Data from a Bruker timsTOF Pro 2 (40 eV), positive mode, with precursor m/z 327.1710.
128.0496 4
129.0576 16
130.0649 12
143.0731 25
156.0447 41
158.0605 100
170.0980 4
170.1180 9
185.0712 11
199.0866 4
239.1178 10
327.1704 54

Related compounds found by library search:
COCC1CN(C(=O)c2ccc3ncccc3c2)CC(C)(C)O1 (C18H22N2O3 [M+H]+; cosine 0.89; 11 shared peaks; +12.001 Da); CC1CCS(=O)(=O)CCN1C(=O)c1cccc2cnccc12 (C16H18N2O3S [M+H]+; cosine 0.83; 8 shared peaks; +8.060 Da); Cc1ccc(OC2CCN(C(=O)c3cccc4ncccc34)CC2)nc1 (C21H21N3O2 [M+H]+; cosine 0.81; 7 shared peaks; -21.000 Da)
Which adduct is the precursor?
[M+H]+
Elemental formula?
C19H22N2O3
Formula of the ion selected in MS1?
C19H23N2O3+
Major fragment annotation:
239.1178 C15H15N2O+; 199.0866 C12H11N2O+; 185.0712 C11H9N2O+; 170.1180 C9H16NO2+; 158.0605 C10H8NO+; 156.0447 C10H6NO+; 130.0649 C9H8N+; 129.0576 C9H7N+
Degrees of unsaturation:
10
Assigned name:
2-[1-(isoquinoline-5-carbonyl)piperidin-3-yl]-2-methylpropanoic acid
Putative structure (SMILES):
CC(C)(C(=O)O)C1CCCN(C(=O)c2cccc3cnccc23)C1
